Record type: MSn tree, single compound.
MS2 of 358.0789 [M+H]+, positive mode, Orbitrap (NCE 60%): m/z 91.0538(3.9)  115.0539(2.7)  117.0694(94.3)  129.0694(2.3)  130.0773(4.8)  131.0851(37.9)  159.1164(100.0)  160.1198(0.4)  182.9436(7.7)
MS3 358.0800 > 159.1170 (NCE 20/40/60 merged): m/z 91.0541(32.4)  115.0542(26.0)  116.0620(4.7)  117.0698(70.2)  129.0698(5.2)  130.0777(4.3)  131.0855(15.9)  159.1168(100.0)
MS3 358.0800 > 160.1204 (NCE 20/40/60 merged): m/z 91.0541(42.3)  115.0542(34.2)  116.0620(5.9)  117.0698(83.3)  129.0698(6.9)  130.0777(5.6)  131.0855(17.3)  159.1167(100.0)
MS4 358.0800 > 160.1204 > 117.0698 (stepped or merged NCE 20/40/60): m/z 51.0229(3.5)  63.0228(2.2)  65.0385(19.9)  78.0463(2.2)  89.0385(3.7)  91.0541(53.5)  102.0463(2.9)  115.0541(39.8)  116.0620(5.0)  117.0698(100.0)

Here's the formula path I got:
C19H21BrNO+ -(C7H6BrNO)-> C12H15+
{"formula": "C19H20BrNO", "smiles": "CC(NC(=O)c1ccc(Br)cc1)c1ccc2c(c1)CCCC2"}
